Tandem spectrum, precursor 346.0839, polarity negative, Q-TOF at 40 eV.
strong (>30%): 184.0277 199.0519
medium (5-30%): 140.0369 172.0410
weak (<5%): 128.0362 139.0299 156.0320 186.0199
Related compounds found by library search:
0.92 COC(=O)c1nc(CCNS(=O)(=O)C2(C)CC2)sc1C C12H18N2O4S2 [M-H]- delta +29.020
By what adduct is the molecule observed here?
[M-H]-
Monoisotopic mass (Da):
347.0906
Formulas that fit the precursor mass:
C19H13N3O4 (+1.6 ppm), C11H18ClN7O2S (-5.6 ppm), C13H21ClF3NO2S (-6.3 ppm), C12H18FN5O2S2 (+7.4 ppm), C11H20ClF2N3O3S (+8.6 ppm); 88 CHNOPSFCl formulas within 10 ppm
Which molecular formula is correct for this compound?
C19H13N3O4
Determine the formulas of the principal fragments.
199.0519 C11H7N2O2-, 184.0277 C10H4N2O2-, 172.0410 C10H6NO2-
Structure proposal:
CN1C(=O)c2ccc(NC(=O)c3cc(-c4ccccc4)no3)cc2C1=O
